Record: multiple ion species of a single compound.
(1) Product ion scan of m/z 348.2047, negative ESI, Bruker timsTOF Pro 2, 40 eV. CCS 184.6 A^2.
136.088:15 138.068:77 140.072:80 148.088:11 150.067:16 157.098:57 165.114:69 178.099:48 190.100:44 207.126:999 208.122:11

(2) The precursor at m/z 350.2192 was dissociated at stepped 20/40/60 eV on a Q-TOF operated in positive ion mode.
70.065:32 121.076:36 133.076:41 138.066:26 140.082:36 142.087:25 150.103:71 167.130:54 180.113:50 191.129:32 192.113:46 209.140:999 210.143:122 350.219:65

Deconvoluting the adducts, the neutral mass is 349.2120 from 348.2047 as [M-H]-; 349.2119 from 350.2192 as [M+H]+.
FORMULA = C17H27N5O3
FRAGMENTS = from the [M+H]+ precursor, 209.140 C10H17N4O+; 192.113 C10H14N3O+; 180.113 C9H14N3O+; 167.130 C8H15N4+; 150.103 C8H12N3+
SMILES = CC(=O)Nc1c[nH]nc1C1CCCN(C(=O)CNC(=O)C(C)(C)C)C1
